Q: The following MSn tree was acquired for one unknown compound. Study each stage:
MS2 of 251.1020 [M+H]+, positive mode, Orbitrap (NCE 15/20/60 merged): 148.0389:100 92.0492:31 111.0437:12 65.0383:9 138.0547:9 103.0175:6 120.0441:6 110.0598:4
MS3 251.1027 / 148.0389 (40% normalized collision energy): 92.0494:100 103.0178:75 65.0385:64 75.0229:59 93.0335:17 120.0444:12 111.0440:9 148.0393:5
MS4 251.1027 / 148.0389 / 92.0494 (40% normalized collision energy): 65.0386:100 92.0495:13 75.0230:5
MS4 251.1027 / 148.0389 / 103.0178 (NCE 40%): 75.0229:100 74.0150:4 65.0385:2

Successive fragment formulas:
C12H15N2O4+, minus C4H9NO2 gives C8H6NO2+, minus C2O2 gives C6H6N+
C12H15N2O4+, minus C4H9NO2 gives C8H6NO2+, minus CH3NO gives C7H3O+
Give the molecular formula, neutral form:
C12H14N2O4
Proposed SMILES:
NC(=O)c1cccc(C(=O)NCCCC(=O)O)c1
